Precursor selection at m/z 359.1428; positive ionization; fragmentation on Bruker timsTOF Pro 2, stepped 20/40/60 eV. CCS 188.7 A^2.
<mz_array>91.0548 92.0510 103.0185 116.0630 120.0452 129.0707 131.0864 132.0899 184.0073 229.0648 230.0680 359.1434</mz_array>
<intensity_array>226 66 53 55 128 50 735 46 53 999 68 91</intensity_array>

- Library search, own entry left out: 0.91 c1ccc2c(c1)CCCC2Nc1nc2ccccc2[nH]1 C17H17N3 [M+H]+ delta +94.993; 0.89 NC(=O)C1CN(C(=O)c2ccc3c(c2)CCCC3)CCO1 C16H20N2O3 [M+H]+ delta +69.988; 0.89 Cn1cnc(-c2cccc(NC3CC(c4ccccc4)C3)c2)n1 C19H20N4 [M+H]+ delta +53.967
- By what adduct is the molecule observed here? [M+H]+
- Possible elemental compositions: C15H25ClF2O5 (-0.9 ppm), C19H22N2O3S (+1.1 ppm), C20H23O4P (+5.9 ppm), C16H23F5OS (-9.6 ppm); 91 CHNOPSFCl formulas within 10 ppm
- What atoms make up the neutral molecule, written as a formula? C19H22N2O3S
- Give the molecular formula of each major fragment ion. 131.0864 C10H11+; 120.0452 C7H6NO+; 116.0630 C9H8+; 92.0510 C6H6N+; 91.0548 C7H7+
- Total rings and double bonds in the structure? 10
- Structural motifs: amide; sulfonamide; benzene ring
- Propose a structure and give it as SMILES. c12ccccc1CC(C)(NC(=O)c1cccc(S(=O)(=O)N(C)C)c1)C2
